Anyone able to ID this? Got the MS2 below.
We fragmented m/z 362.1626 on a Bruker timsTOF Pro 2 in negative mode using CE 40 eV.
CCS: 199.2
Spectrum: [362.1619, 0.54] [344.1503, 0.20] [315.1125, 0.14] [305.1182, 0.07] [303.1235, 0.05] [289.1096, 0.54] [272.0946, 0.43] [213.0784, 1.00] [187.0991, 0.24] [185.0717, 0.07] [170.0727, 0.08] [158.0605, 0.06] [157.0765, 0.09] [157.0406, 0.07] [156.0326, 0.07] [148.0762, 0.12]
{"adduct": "[M-H]-", "neutral_losses": "H2O (water) to 344.1503", "formula": "C20H21N5O2", "smiles": "CCc1n[nH]c(-c2ccccc2NC(=O)c2ccc(CNC(C)=O)cc2)n1"}
